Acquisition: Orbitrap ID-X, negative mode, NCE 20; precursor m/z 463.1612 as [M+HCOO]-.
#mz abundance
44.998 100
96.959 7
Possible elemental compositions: C22H26O8 (+0.5 ppm), C16H28ClN6O3P (-4.6 ppm), C18H25ClF6N2 (+4.7 ppm); 82 CHNOPSFCl formulas within 5 ppm. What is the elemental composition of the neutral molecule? C22H26O8. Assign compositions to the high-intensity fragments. 44.998 CHO2-. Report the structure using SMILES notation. COc1cc(C2c3cc4c(cc3C(O)C(CO)C2CO)OCO4)cc(OC)c1OC. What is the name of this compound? Picropodophyllol.
